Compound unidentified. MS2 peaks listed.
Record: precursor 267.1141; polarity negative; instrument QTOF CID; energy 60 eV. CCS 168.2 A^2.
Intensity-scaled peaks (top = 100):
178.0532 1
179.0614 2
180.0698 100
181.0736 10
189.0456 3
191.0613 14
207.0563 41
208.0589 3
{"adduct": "[M-H]-", "formula": "C16H16N2O2", "smiles": "CCn1c2ccccc2c2cc(NC(=O)CO)ccc21"}
